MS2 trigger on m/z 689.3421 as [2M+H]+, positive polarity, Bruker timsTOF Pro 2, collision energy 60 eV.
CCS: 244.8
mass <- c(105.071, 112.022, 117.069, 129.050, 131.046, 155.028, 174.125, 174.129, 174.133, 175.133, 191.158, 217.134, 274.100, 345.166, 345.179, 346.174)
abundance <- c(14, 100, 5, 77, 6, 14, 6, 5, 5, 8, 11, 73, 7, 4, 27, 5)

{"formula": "C18H24N4OS", "smiles": "CC(NC(=O)NCc1cccc(CN2CCCC2)c1)c1nccs1", "name": "1-({3-[(pyrrolidin-1-yl)methyl]phenyl}methyl)-3-[1-(1,3-thiazol-2-yl)ethyl]urea"}
